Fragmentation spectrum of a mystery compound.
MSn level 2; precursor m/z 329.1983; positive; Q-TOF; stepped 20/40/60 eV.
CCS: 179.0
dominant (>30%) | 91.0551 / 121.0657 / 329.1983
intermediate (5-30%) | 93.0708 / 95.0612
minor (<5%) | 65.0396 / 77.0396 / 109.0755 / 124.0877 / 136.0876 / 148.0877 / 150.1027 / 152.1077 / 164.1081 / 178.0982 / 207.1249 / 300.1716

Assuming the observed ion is [M+H]+, M is 329.1983 - 1.0073 = 328.1910 Da.
Of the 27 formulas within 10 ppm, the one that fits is C18H24N4O2 (+3.3 ppm, RDBE 9).
Peak-by-peak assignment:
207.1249 C10H15N4O+, loss of C8H10O
136.0876 C7H10N3+, loss of C11H15NO2
124.0877 C6H10N3+, loss of C12H15NO2
121.0657 C8H9O+, loss of C10H16N4O
95.0612 C5H7N2+, loss of C13H18N2O2
93.0708 C7H9+, loss of C11H16N4O2
91.0551 C7H7+, loss of C11H18N4O2; benzyl/tropylium
Candidate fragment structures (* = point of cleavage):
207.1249 *N(C)C(=O)C1CNCC1c1cnn(C)c1
124.0877 *NCC(*)c1cnn(C)c1
121.0657 *Cc1ccccc1OC
95.0612 *C(*)c1cnn(C)c1
The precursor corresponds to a C18H24N4O2 species with structure COc1ccccc1CN(C)C(=O)C1CNCC1c1cnn(C)c1.
